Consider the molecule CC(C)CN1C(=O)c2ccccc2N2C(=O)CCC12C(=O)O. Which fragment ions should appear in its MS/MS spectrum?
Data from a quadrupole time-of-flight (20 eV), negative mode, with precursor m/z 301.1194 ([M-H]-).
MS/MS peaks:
{257.130, 100} C15H17N2O2-; {158.061, 43} C10H8NO-; {301.119, 19} C16H17N2O4-; {229.135, 11} C14H17N2O-; {186.056, 4} C11H8NO2-; {213.139, 3} C14H17N2-; {239.119, 2} C15H15N2O-
